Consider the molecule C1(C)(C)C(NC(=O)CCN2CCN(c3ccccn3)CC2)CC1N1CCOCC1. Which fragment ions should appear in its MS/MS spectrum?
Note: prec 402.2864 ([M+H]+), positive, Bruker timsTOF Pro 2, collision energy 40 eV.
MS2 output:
(176.1186;100) (C10H14N3+),
(121.0765;56) (C7H9N2+),
(147.0923;35) (C9H11N2+),
(95.0611;5) (C5H7N2+),
(168.1387;4) (C10H18NO+),
(119.0610;3) (C7H7N2+),
(402.2878;3) (C22H36N5O2+),
(82.0659;3) (C5H8N+)
Ion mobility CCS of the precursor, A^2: 205.3
